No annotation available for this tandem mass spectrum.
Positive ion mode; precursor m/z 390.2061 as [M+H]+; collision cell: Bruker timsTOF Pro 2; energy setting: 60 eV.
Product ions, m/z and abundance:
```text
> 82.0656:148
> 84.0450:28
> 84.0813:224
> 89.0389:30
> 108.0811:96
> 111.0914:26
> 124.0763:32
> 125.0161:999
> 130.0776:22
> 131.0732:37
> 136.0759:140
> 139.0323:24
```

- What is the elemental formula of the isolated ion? C20H29ClN5O+
- m/z 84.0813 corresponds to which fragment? C5H10N+
- Which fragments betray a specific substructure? 125.0161 = chlorobenzyl, 84.0813 = tetrahydropyridinium (piperidine type)
- What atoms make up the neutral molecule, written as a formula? C20H28ClN5O
- List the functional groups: amide, secondary amine, benzene ring, piperidine, aryl chloride
- Annotated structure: c1ccc(C(C(C)C)N(C)C(=O)c2nnn(C3CCNCC3)c2C)c(Cl)c1
